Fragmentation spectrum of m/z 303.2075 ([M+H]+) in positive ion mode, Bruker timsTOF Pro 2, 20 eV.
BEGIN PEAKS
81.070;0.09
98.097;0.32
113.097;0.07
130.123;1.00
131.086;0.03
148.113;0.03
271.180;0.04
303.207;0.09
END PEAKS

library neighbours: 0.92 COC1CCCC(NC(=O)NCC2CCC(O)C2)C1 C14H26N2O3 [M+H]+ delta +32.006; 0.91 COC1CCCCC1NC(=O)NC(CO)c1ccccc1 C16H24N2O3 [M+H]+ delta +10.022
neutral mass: 302.1994
formula: C18H26N2O2
precursor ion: C18H27N2O2+
rdbe: 7
smiles: N(C(=O)NC1Cc2ccccc2C1C)C1CCCCC1OC
